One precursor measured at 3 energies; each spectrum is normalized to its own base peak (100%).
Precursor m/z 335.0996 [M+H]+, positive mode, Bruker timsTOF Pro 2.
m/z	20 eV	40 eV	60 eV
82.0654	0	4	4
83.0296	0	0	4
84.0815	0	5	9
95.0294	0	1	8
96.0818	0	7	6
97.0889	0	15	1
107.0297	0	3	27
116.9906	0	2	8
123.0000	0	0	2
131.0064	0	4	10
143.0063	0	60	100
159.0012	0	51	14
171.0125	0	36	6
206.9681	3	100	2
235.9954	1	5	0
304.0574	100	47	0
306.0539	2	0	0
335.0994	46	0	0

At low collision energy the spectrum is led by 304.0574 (C13H16ClFNO2S+); at high energy, 143.0063 (C7H5ClF+) takes over.
1. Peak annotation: 304.0574 C13H16ClFNO2S+; 206.9681 C7H5ClFO2S+; 143.0063 C7H5ClF+; 131.0064 C6H5ClF+; 107.0297 C7H4F+; 97.0889 C6H11N+
2. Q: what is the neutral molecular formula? C14H20ClFN2O2S
3. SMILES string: CNCC1CCN(S(=O)(=O)c2cc(C)c(F)cc2Cl)CC1
4. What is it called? {[1-(2-chloro-4-fluoro-5-methylbenzenesulfonyl)piperidin-4-yl]methyl}(methyl)amine
